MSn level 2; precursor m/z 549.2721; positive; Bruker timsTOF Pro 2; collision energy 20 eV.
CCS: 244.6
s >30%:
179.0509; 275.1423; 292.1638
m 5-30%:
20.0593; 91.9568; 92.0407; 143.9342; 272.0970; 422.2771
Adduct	[2M+H]+
Formula	C15H18N2O3
Smiles	O=C(NCC1(C(C)C)CC1)c1cccc2oc(=O)[nH]c12
